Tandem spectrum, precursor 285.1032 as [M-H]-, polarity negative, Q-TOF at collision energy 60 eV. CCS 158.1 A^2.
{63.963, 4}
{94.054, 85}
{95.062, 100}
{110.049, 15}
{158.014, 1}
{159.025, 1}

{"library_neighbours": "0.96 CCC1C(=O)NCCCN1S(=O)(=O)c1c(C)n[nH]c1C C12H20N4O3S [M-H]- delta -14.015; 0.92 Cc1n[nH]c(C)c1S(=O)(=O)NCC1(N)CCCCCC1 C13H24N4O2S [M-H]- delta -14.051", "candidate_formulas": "C11H18N4O3S (+1.8 ppm), C16H15FN2O2 (-4.5 ppm), C8H17ClF2N6O (-5.5 ppm); 32 CHNOPSFCl formulas within 10 ppm", "formula": "C11H18N4O3S", "fragments": "110.049 C5H6N2O-, 95.062 C5H7N2-, 94.054 C5H6N2-, 63.963 O2S-", "rdbe": "5", "smiles": "Cc1n[nH]c(C)c1S(=O)(=O)N(C)CC(=O)NC1CC1"}
